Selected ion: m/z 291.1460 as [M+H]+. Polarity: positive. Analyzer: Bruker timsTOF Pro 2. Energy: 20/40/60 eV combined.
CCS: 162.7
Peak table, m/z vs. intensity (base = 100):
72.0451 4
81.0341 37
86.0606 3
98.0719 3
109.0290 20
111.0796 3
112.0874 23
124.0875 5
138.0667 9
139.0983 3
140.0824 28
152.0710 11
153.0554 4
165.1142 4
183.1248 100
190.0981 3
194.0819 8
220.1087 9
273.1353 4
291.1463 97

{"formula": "C14H18N4O3", "smiles": "CCc1n[nH]c(C2CN(C(=O)Cc3ccoc3)CCO2)n1", "name": "1-[2-(3-ethyl-1H-1,2,4-triazol-5-yl)morpholin-4-yl]-2-(furan-3-yl)ethan-1-one"}
